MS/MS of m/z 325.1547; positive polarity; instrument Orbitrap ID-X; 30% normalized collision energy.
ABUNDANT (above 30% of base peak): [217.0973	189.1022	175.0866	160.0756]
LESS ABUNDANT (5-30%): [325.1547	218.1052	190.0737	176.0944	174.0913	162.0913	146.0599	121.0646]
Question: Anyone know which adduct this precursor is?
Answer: [M+H]+
Question: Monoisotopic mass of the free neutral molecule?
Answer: 324.1474
Question: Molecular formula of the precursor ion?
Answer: C19H21N2O3+
Question: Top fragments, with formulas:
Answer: 217.0973 C12H13N2O2+; 189.1022 C11H13N2O+; 160.0756 C10H10NO+
Question: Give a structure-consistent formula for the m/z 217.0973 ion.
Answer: C12H13N2O2+
Question: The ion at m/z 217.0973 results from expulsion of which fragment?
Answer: C7H8O
Question: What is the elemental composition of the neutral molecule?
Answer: C19H20N2O3
Question: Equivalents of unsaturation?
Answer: 11
Question: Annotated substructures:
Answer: amide; benzene ring
Question: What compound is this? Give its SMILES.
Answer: c1(C)ccc(OCC(=O)NN=C2CCOc3c(C)cccc32)cc1
